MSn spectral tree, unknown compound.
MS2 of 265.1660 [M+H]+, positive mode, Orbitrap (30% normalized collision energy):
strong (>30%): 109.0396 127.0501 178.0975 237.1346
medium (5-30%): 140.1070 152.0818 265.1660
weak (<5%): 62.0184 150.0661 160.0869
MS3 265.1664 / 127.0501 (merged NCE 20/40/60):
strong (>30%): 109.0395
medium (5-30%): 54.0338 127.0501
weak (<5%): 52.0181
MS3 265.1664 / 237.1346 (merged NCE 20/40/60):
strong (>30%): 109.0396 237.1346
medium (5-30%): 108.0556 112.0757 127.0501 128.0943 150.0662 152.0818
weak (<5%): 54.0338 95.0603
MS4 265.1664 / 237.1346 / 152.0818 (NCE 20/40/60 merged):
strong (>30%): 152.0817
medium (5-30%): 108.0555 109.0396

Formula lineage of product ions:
C13H21N4O2+, minus C2H4 gives C11H17N4O2+, minus C4H7NO gives C7H10N3O+
FORMULA	C13H20N4O2
SMILES	Cn1ccc(C(=O)N2CCC(N3CCOCC3)C2)n1
